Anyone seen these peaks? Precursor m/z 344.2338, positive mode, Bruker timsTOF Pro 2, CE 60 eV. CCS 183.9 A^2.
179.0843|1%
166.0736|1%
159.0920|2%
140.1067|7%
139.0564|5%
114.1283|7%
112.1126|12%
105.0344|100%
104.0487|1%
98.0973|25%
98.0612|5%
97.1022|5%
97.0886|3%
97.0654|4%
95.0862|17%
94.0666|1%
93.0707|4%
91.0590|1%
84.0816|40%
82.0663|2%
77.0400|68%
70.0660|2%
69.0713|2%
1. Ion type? [M+H]+
2. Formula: C20H29N3O2
3. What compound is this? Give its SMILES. CC(C)C1CCCN1C(=O)NC1CCN(C(=O)c2ccccc2)CC1
